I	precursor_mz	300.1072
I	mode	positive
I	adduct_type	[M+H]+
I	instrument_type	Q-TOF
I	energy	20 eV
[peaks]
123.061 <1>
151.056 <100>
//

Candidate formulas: C14H18FNO3S (+2.6 ppm), C9H14ClN9O (-3.5 ppm), C10H17F3N3O2P (-3.8 ppm), C17H17NO2S (+6.4 ppm), C9H16F3N5OS (-9.5 ppm); 33 CHNOPSFCl formulas within 10 ppm
Provide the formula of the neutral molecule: C14H18FNO3S
Present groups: amide, sulfone, benzene ring, aryl fluoride
2D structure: Cc1cc(F)cc(C)c1C(=O)NCC1CCCS1(=O)=O
